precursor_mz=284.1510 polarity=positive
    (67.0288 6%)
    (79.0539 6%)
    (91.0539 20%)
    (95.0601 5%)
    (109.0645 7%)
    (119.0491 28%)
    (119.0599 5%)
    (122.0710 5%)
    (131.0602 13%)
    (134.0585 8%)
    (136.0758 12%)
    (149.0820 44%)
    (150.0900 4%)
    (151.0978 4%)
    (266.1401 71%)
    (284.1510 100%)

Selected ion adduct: [M+H]+
Which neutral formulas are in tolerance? C7H19ClFN9 (+0.4 ppm), C15H17N5O (+1.5 ppm), C11H22FNO6 (+2.1 ppm), C15H25NS2 (+3.1 ppm), C13H22N3O2P (-4.4 ppm); 7 CHNOPSFCl formulas within 5 ppm
Empirical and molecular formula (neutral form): C15H17N5O
Top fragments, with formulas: 266.1401 C15H16N5+; 150.0900 C7H10N4+; 149.0820 C7H9N4+; 136.0758 C8H10NO+; 134.0585 C6H6N4+; 119.0491 C8H7O+; 91.0539 C7H7+; 79.0539 C6H7+
In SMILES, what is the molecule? c1cc(C(=O)Nc2[nH]nc3c2c(CC)nn3C)ccc1C
Instrument: Orbitrap ID-X
Collision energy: stepped or merged NCE 20/30/60
